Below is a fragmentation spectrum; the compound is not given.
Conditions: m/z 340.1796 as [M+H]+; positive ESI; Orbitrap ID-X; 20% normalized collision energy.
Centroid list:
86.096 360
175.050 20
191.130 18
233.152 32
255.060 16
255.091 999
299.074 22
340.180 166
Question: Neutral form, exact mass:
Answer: 339.1729
Question: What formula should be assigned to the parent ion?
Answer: C15H26N5O2S+
Question: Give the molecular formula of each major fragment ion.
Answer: 255.091 C10H15N4O2S+, 86.096 C5H12N+
Question: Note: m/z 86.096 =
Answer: C5H12N+
Question: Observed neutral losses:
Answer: C5H11N (piperidine) to 255.091
Question: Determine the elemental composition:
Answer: C15H25N5O2S
Question: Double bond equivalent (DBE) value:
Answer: 6
Question: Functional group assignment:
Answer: sulfonamide; piperidine; pyrrolidine
Question: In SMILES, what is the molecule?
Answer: C1CCCN(S(=O)(=O)N2CC(c3n[nH]c(C)n3)C(C3CC3)C2)C1
